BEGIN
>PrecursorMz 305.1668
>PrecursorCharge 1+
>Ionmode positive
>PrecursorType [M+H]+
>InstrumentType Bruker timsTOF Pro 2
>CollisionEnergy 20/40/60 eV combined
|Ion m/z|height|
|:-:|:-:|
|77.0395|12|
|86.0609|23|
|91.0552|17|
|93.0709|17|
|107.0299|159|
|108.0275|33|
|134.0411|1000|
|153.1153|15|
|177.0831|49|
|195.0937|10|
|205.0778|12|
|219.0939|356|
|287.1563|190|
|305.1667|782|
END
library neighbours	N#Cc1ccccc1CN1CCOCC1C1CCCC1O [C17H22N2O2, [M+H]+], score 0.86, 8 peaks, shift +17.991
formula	C17H21FN2O2
fragments	287.1563 C17H20FN2O+; 219.0939 C12H12FN2O+; 177.0831 C10H10FN2+; 134.0411 C8H5FN+; 107.0299 C7H4F+
smiles	C1(C2COCCN2Cc2ccc(F)c(C#N)c2)CCCC1O
